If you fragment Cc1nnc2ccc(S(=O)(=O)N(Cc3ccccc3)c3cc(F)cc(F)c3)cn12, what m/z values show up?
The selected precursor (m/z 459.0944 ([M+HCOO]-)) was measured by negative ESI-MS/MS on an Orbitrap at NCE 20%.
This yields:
strong (30-100%) | 44.9978
medium (5-30%) | 64.9701 [HO2S-] / 196.0184 [C7H6N3O2S-] / 349.1275
